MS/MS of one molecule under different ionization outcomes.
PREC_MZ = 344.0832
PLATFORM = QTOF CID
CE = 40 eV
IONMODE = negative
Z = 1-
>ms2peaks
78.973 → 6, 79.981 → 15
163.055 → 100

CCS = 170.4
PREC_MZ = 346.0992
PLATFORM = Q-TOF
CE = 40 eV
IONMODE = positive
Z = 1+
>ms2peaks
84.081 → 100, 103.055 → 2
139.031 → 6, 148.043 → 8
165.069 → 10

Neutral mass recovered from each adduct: 345.0905 from 344.0832 as [M-H]-, 345.0919 from 346.0992 as [M+H]+.
FORMULA: C14H20ClN3O3S
FRAGMENTS: from the [M+H]+ precursor, 165.069 C5H13N2O2S+, 148.043 C5H10NO2S+, 139.031 C8H8Cl+, 84.081 C5H10N+
SMILES: NS(=O)(=O)C1CCCN(C(=O)NCCc2cccc(Cl)c2)C1
